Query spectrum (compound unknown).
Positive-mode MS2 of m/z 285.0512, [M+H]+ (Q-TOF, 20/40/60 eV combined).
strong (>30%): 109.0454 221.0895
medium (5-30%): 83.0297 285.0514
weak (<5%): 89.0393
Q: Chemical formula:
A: C12H10F2N2O2S
Q: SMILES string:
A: O=S(=O)(Cc1cccc(F)c1)Nc1ccncc1F
